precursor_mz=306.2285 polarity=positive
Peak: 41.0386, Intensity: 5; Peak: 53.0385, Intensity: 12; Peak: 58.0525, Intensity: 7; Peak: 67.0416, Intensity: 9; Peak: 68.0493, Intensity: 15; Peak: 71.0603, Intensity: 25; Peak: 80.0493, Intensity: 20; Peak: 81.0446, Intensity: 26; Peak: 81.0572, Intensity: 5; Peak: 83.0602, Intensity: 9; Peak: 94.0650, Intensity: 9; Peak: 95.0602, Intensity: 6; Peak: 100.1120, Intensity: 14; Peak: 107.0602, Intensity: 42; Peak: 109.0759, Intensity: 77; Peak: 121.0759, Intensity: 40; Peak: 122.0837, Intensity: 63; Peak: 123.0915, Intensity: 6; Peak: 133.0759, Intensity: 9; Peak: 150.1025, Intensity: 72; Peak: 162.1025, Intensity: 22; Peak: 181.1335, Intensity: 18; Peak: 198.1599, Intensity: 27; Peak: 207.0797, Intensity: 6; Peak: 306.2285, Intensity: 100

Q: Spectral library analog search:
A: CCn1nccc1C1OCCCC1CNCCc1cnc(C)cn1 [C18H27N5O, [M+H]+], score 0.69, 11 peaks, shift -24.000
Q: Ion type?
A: [M+H]+
Q: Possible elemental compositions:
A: C16H35NS2 (+0.4 ppm), C16H27N5O (-1.1 ppm), C15H31NO5 (+3.3 ppm), C13H28FN5O2 (-4.8 ppm)
Q: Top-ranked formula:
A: C16H27N5O
Q: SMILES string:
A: C1CCCN(C(=O)CN2CC(N)C(c3cncn3C)C2)CC1
Q: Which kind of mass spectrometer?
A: Orbitrap ID-X, MSn scans merged into one pseudo-MS2
Q: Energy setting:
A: merged NCE 20/30/40/60
